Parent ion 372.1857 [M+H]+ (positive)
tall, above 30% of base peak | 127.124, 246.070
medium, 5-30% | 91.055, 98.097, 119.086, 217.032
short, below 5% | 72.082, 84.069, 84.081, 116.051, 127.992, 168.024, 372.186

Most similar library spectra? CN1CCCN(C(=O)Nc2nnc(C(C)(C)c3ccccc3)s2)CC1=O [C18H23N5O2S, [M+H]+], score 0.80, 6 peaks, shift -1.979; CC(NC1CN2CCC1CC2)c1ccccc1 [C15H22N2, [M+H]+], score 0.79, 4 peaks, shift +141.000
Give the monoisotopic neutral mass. 371.1780
What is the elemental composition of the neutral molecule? C19H25N5OS
MS2 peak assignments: 246.070 C12H12N3OS+, 217.032 C10H7N3OS+, 168.024 C6H6N3OS+, 127.124 C7H15N2+, 119.086 C9H11+, 98.097 C6H12N+, 91.055 C7H7+
Structure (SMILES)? CCC(c1ccccc1)c1nnc(NC(=O)N2CCN(C3CC3)CC2)s1
Instrument: Bruker timsTOF Pro 2
Which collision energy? 20/40/60 eV combined
Collision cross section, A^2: 197.5
